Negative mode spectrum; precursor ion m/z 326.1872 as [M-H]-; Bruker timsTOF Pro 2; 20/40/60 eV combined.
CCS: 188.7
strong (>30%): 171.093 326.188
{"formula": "C19H25N3O2", "fragments": "171.093 C11H11N2-", "groups": "amide, benzene ring, pyridine", "smiles": "CN(C)c1cc(C(=O)NC2CCOC(C)(C)C2)c2ccccc2n1"}
